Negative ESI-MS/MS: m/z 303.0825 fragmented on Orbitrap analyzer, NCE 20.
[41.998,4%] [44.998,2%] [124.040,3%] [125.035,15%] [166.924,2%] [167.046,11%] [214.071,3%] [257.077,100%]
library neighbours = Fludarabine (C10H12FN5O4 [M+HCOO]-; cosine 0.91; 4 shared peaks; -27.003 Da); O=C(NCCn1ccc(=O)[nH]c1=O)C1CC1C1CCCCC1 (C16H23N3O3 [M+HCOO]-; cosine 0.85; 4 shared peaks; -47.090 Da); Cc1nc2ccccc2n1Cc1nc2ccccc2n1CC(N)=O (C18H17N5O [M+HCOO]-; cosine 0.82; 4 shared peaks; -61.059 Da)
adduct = [M+HCOO]-
neutral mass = 258.0852
candidate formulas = C19H11F (-0.7 ppm), C9H9F3N6 (+0.8 ppm), C11H15FN2O2S (+1.8 ppm), C10H14N2O6 (-3.4 ppm), C9H20FO3PS (-4.6 ppm); 12 CHNOPSFCl formulas within 5 ppm
formula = C10H14N2O6
diagnostic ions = 41.998 = cyanate
np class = Carbohydrates; Nucleosides; Pyrimidine nucleos(t)ides
smiles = Cc1cn(C2OC(CO)C(O)C2O)c(=O)[nH]c1=O
name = 5-Methyluridine
reported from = Ctenodiscus crispatus
